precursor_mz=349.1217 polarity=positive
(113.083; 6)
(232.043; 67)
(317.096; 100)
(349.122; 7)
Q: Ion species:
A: [M+H]+
Q: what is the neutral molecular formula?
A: C17H20N2O4S
Q: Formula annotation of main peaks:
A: 317.096 C16H17N2O3S+, 232.043 C12H10NO2S+, 113.083 C6H11NO+
Q: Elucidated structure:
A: COCCCNC(=O)C(C)N1c2cccc3cccc(c23)S1(=O)=O
Q: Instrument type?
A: Orbitrap ID-X
Q: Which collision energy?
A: NCE 20%
